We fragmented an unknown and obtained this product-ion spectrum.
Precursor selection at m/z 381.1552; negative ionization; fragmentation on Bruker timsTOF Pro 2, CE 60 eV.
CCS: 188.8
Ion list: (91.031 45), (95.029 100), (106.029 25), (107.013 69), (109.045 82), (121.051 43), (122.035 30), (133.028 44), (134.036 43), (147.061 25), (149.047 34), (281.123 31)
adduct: [M-H]-
formula: C18H21F3N4O2
smiles: Cn1ncc(NC(=O)N2CCC(CO)(Cc3ccc(F)cc3)C2)c1C(F)F
